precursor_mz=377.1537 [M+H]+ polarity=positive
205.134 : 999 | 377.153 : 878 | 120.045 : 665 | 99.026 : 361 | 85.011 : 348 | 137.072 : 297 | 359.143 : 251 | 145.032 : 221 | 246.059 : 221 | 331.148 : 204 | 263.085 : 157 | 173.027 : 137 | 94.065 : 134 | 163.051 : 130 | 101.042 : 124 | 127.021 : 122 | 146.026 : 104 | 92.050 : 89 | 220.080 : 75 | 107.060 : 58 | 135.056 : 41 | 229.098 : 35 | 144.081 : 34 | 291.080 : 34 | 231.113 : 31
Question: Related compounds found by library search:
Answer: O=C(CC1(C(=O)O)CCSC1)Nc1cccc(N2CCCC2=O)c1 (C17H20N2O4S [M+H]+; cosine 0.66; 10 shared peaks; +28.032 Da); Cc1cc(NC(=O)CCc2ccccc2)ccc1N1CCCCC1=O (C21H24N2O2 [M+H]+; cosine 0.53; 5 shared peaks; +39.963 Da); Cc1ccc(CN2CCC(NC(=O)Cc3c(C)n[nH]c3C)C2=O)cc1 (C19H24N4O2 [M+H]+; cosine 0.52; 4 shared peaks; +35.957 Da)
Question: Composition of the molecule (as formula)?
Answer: C19H24N2O4S
Question: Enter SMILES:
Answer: O=C(CC1(C(=O)O)CCSC1)Nc1ccc(C(=O)NC2CCCC2)cc1
Question: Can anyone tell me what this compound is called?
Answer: 3-({[4-(cyclopentylcarbamoyl)phenyl]carbamoyl}methyl)thiolane-3-carboxylic acid
Question: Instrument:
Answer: Bruker timsTOF Pro 2
Question: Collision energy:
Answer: 20/40/60 eV combined
Question: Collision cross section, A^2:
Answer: 201.4
